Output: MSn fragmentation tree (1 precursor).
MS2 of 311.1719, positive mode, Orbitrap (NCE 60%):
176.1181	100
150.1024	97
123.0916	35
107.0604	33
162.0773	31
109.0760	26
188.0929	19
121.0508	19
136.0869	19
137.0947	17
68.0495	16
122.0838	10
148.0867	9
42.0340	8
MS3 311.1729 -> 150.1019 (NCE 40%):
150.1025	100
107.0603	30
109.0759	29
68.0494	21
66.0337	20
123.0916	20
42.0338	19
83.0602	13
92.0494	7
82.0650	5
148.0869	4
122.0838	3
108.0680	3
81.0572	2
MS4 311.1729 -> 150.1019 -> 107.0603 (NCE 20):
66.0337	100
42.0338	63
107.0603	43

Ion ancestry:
C15H19N8+ -(C7H7N5)-> C8H12N3+ -(C2H5N)-> C6H7N2+
Q: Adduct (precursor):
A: [M+H]+
Q: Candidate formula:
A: C15H18N8
Q: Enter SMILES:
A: Cc1cc(N2CCN(c3ccc4nncn4n3)CC2)nc(C)n1
